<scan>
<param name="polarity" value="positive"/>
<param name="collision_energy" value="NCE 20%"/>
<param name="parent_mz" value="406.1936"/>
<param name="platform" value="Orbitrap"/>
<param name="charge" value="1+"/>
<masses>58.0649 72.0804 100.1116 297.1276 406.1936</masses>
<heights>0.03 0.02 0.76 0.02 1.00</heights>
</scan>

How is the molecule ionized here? [M+H]+. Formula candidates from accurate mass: C26H28ClNO (+0.9 ppm), C17H24FN9S (+0.9 ppm), C12H28FN5O9 (-1.9 ppm), C16H23N9O4 (-2.4 ppm), C16H29ClFN7S (-3.6 ppm); 52 CHNOPSFCl formulas within 5 ppm. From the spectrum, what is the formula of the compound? C26H28ClNO. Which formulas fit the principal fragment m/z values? 100.1116 C6H14N+. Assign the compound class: Phenylpropanoids and polyketides > Stilbenes. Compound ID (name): Enclomiphene. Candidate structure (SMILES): CCN(CC)CCOc1ccc(C(=C(Cl)c2ccccc2)c2ccccc2)cc1.
